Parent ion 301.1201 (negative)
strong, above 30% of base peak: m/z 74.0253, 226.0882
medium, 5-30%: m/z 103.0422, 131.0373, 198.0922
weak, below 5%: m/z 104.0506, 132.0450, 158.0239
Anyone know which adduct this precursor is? [M-H]-
Which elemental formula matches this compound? C16H18N2O4
Peak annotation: 226.0882 C14H12NO2-; 198.0922 C13H12NO-; 131.0373 C8H5NO-; 74.0253 C2H4NO2-
In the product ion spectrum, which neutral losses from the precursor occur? C2H5NO2 (glycine) to 226.0882
Structure, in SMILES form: O=C(O)CNC(=O)Cc1ccc(NC(=O)C2CC=CC2)cc1
MS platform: Bruker timsTOF Pro 2
Collision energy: 40 eV
